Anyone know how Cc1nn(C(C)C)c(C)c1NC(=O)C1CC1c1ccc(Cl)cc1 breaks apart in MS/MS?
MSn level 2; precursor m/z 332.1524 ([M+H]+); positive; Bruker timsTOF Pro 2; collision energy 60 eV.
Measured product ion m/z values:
95.0605 (19, C5H7N2+), 110.0716 (4, C5H8N3+), 115.0545 (44, C9H7+), 116.0622 (44, C9H8+), 125.0156 (4, C7H6Cl+), 126.0469 (3, C10H6+), 138.0665 (2, C6H8N3O+), 143.0496 (5, C10H7O+), 144.0575 (100), 151.0312 (4, C9H8Cl+), 161.0161 (5, C10H6Cl+)
Collision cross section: 192.1
